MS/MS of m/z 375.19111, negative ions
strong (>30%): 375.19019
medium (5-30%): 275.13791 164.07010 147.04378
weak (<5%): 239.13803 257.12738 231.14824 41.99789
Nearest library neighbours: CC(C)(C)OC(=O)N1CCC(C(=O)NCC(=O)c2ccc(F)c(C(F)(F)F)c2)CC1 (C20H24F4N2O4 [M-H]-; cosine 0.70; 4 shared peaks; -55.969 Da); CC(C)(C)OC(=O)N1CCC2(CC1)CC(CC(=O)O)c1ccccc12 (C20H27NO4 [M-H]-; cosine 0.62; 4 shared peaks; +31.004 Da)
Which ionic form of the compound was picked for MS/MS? [M-H]-
Give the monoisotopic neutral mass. 376.1998
What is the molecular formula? C20H28N2O5
Observed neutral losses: C5H8O2 (a Boc group, as isobutene + CO2) to 275.13791
Calc. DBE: 8
Which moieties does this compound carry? carboxylic acid; amide; carbamate; benzene ring; piperidine
Connectivity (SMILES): CC(C)(C)OC(=O)N1CCC(C(=O)NC(Cc2ccccc2)C(=O)O)CC1
Which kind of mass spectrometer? Orbitrap ID-X
Collision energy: NCE 20
